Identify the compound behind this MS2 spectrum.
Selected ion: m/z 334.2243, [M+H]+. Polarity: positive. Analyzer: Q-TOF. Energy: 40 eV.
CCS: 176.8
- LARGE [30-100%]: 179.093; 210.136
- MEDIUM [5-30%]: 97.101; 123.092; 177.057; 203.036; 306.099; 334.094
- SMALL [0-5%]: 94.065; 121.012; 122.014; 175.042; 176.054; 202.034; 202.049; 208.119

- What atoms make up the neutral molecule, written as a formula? C17H27N5O2
- What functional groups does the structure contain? amide, piperidine
- SMILES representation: CCC1CCCC1C(=O)N1CCC(c2n[nH]c(C(=O)NC)n2)CC1
